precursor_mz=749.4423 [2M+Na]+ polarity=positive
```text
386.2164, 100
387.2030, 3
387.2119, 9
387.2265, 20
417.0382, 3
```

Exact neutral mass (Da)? 363.2270. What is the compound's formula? C18H29N5O3. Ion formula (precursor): C36H58N10NaO6+. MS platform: Bruker timsTOF Pro 2. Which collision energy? 40 eV. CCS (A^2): 258.2.
